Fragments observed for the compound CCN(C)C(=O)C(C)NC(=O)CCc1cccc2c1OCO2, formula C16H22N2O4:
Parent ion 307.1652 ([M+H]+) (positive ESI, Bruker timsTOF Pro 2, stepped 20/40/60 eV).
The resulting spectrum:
248.092 473 C13H14NO4+
220.098 936 C12H14NO3+
177.055 88 C10H9O3+
149.060 311 C9H9O2+
135.045 999 C8H7O2+
131.118 48 C6H15N2O+
131.050 22 C9H7O+
119.050 76 C8H7O+
105.034 62 C7H5O+
91.055 159 C7H7+
79.055 40 C6H7+
77.039 116 C6H5+
Ion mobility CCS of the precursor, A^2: 263.2
